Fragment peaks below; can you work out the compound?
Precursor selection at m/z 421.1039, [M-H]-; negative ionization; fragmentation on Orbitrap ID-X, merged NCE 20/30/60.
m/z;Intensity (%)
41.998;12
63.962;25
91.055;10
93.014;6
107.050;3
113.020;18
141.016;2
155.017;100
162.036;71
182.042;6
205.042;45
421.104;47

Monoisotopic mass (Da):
422.1112
Calculated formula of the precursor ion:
C20H19F2N2O4S-
Which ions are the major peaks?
205.042 C10H6FN2O2-, 162.036 C9H5FNO-, 155.017 C7H7O2S-, 113.020 C6H3F2-, 63.962 O2S-
Formula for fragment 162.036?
C9H5FNO-
What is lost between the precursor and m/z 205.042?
C10H13FO2S
Which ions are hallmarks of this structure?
41.998 = cyanate
Which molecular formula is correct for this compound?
C20H20F2N2O4S
From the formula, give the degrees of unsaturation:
11
Groups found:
imide, sulfone, urea, benzene ring, aryl fluoride
Structure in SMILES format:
Cc1ccc(S(=O)(=O)CCCN2C(=O)NC(C)(c3ccc(F)cc3F)C2=O)cc1
